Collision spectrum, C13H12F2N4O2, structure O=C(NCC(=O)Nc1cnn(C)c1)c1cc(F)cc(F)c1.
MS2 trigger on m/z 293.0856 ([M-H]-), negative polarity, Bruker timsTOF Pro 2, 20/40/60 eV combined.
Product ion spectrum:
LARGE, >30%: 93.015 / 113.021 [C6H3F2-] / 179.058 [C7H7N4O2-] / 293.086 [C13H11F2N4O2-]
MEDIUM, 5-30%: 73.009 / 151.063 [C6H7N4O-] / 170.042 [C8H6F2NO-] / 196.022 [C9H4F2NO2-]
CCS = 167.1
